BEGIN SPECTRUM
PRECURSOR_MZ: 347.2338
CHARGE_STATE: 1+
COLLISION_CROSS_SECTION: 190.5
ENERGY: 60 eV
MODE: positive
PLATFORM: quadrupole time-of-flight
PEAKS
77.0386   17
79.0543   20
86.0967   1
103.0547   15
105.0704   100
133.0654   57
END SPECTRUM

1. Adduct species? [M+H]+
2. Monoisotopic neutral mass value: 346.2256
3. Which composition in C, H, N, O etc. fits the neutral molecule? C20H30N2O3
4. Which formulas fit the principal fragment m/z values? 133.0654 C9H9O+, 105.0704 C8H9+, 103.0547 C8H7+, 79.0543 C6H7+, 77.0386 C6H5+
5. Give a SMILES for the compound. Cc1cc(C)cc(C(=O)N2CCCC(C(=O)NC(C)(C)C(C)O)C2)c1
